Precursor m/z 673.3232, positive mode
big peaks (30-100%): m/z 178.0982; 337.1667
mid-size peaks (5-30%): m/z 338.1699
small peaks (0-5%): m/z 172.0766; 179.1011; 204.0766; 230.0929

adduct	[2M+H]+
formula	C19H20N4O2
smiles	Cc1ccc(-c2cc(CN3CCc4nn(C)c(=O)cc4C3)on2)cc1
instrument	Bruker timsTOF Pro 2
collision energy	40 eV
ccs	250.6
